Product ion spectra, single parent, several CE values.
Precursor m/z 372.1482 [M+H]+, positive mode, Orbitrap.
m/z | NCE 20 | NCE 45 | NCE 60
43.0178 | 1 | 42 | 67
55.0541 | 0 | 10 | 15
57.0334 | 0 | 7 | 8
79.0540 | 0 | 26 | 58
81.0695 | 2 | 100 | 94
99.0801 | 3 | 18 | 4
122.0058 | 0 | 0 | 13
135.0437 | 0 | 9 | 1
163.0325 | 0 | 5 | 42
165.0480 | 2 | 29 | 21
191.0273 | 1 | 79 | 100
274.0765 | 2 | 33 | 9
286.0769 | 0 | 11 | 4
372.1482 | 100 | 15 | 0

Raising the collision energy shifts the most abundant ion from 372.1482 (C18H22N5O2S+) to 191.0273 (C9H7N2OS+).
Fragments: 286.0769 C13H12N5OS+; 274.0765 C12H12N5OS+; 191.0273 C9H7N2OS+; 165.0480 C8H9N2S+; 163.0325 C8H7N2S+; 99.0801 C6H11O+; 81.0695 C6H9+; 79.0540 C6H7+
Formula: C18H21N5O2S
Smiles: Cc1nc(-n2cccc2)sc1C(=O)Nc1cnn(CC2CCCCO2)c1
